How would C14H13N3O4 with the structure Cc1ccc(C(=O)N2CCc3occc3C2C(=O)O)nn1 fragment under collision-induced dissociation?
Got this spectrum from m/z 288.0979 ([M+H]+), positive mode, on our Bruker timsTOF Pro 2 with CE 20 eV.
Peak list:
**s (over 30%)** 151.0402 [C8H7O3+],242.0929 [C13H12N3O2+],150.0673 [C7H8N3O+]
**m (5 to 30%)** 288.0981 [C14H14N3O4+],123.0449 [C7H7O2+],139.0399 [C7H7O3+],270.0891 [C14H12N3O3+],105.0341 [C7H5O+],252.0772 [C14H10N3O2+],107.0502 [C7H7O+],138.0669 [C6H8N3O+]
**w (up to 5%)** 79.0554 [C6H7+],121.0404 [C6H5N2O+],109.0295 [C6H5O2+],133.0294 [C8H5O2+],95.0495 [C6H7O+]
Ion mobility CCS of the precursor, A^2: 161.5
